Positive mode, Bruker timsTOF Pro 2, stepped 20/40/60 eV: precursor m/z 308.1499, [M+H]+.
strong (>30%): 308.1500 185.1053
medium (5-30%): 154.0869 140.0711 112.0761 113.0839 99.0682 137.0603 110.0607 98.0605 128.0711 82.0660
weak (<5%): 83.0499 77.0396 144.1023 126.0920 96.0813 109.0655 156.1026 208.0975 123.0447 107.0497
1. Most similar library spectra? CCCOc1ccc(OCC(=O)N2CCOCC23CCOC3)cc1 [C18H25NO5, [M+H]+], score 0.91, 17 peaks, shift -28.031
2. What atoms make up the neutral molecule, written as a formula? C16H21NO5
3. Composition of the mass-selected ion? C16H22NO5+
4. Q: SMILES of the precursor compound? COc1ccc(OCC(=O)N2CCOCC23CCOC3)cc1
